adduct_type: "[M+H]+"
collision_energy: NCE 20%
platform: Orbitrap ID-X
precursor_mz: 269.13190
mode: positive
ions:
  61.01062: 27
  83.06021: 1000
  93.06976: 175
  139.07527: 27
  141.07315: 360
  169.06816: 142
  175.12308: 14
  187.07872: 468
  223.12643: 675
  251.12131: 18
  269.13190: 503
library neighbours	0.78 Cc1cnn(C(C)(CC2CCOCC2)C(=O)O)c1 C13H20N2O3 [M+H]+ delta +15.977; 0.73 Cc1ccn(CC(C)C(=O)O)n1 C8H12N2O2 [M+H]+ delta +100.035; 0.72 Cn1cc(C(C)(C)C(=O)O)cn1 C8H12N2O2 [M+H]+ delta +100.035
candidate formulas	C13H20N2O2S (+0.3 ppm), C11H14F2N6 (-0.7 ppm), C21H16 (-2.2 ppm), C10H21FN2O3S (-4.0 ppm), C10H18F2N2O4 (+4.3 ppm); 10 CHNOPSFCl formulas within 5 ppm
formula	C13H20N2O2S
fragments	223.12643 C12H19N2S+; 187.07872 C9H15O2S+; 83.06021 C4H7N2+
smiles	CSCC1CCC(C(=O)O)(n2cc(C)cn2)CC1
